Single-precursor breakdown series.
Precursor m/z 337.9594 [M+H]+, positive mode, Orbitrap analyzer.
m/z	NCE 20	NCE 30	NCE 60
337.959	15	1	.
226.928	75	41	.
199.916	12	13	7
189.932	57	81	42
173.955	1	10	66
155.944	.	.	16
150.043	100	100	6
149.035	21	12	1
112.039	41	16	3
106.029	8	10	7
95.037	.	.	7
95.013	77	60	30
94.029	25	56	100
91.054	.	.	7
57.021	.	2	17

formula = C12H8BrN3O2S
smiles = Brc1ccc(SCc2noc(-c3ccco3)n2)nc1
